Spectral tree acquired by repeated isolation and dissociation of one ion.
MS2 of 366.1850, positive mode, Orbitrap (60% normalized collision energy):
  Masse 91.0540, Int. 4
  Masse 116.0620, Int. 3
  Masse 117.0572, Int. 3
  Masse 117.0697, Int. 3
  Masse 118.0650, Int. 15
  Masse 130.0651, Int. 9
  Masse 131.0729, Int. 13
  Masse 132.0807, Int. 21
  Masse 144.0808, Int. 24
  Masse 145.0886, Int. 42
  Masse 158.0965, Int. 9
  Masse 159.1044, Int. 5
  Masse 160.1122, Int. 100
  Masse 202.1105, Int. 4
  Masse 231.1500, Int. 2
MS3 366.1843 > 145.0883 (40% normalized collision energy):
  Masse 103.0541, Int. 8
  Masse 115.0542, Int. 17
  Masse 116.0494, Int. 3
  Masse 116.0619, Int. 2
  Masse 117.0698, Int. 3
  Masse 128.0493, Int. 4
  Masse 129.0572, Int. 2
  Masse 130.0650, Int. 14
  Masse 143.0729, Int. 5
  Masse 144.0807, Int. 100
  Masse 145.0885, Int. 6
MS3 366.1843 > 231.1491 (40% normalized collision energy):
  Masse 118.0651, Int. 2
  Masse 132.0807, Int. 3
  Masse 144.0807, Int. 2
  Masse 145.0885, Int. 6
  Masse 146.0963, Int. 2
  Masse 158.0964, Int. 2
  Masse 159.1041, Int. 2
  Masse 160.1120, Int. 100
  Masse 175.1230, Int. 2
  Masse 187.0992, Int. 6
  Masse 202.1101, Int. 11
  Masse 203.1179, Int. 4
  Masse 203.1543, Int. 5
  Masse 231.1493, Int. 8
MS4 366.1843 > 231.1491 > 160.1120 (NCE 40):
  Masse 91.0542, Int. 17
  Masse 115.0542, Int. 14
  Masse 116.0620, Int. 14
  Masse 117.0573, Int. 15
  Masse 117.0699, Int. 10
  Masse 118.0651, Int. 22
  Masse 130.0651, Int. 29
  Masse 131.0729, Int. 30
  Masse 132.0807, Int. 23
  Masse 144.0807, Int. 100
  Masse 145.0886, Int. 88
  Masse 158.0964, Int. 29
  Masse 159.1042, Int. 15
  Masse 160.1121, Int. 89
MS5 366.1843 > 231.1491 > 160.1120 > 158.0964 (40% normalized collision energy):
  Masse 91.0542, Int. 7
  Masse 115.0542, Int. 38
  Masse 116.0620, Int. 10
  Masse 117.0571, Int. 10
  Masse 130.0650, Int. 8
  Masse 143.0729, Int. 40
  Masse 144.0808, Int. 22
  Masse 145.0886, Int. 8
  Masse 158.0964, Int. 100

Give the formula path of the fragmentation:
C18H28N3O3S+ -(C8H17N2O3S)-> C10H11N+
C18H28N3O3S+ -(C4H9NO2S)-> C14H19N2O+ -(C3H5NO)-> C11H14N+ -(H2)-> C11H12N+
{"adduct": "[M+H]+", "formula": "C18H27N3O3S", "smiles": "CN(C)c1ccc(C2(C(=O)NCCN3CCS(=O)(=O)CC3)CC2)cc1"}
